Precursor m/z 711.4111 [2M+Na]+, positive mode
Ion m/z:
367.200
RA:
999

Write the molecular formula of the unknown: C20H28N2O3. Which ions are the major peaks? 367.200 C20H28N2NaO3+. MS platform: Bruker timsTOF Pro 2. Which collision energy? 60 eV. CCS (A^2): 290.5.
